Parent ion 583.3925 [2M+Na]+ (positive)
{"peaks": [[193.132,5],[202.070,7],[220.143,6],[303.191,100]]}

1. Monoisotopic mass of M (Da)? 280.2012
2. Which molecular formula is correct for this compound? C13H24N6O
3. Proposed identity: 1-[1-(1-cyclopropyl-1H-1,2,3,4-tetrazol-5-yl)ethyl]-3,3-dipropylurea
4. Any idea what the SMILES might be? CCCN(CCC)C(=O)NC(C)c1nnnn1C1CC1
5. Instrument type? Bruker timsTOF Pro 2
6. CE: stepped 20/40/60 eV
7. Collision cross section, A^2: 241.0
